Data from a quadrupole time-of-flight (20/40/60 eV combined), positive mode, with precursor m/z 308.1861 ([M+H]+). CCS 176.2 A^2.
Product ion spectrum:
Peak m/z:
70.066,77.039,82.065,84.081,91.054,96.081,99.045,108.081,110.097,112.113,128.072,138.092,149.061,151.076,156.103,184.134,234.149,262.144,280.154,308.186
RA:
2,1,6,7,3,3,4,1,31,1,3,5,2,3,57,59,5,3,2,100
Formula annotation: C17H25NO4
Predicted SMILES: C1CC(C(=O)OCC)CN(CCOc2cccc(OC)c2)C1
